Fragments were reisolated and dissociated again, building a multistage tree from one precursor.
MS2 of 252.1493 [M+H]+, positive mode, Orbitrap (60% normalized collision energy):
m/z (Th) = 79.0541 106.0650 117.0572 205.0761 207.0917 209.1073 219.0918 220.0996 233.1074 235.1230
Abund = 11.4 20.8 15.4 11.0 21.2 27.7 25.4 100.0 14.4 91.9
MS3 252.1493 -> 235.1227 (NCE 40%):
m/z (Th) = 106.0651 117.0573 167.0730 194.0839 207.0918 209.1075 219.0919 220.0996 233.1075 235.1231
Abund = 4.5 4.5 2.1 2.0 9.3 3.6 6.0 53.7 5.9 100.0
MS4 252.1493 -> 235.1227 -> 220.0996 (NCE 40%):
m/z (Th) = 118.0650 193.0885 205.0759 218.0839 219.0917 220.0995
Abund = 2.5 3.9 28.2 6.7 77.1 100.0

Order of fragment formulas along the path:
C16H18N3+ -(H3N)-> C16H15N2+ -(CH3)-> C15H12N2+
Q: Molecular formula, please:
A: C16H17N3
Q: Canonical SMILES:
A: Cc1cccc2nc(C(C)N)n(-c3ccccc3)c12
Q: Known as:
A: (R)-1-(7-METHYL-1-PHENYL-1H-BENZO[D]IMIDAZOL-2-YL)ETHANAMINE
